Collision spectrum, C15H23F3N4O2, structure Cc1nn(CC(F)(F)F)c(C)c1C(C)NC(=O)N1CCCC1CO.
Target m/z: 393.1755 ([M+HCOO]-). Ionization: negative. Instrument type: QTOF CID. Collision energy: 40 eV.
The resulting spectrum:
peak_mz:
98.0605 100.0748 113.0698 120.0451 120.0828 137.0518 143.0827 163.0678 178.0779 183.0746 245.0910 327.1637
INTENSITY:
5 4 8 6 7 13 56 25 6 34 4 100
CCS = 189.2
